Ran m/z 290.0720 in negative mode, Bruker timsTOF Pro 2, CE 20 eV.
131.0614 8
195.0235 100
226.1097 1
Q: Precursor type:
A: [M-H]-
Q: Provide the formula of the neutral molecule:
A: C12H13N5O2S
Q: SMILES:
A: Cc1n[nH]c(CN(C)S(=O)(=O)c2cccc(C#N)c2)n1
